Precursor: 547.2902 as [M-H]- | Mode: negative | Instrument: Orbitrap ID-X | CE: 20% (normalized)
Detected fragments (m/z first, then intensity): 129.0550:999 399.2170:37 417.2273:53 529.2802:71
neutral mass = 548.2985
formula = C30H44O9
neutral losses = H2O (water) to 529.2802
smiles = CC(CC(=O)CC(C)(O)C1CC(=O)C2(C)C3=C(C(=O)C(O)C12C)C1(C)CCC(O)C(C)(C)C1CC3O)C(=O)O
name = 20-Hydroxylganoderic acid G
